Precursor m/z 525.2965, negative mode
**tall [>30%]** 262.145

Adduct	[2M-H]-
Formula	C15H21NO3
Fragments	262.145 C15H20NO3-
Rdbe	6
Smiles	O=C(CC1CCCCC1O)NCc1cccc(O)c1
Instrument	Bruker timsTOF Pro 2
Collision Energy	40 eV
Ccs	226.4
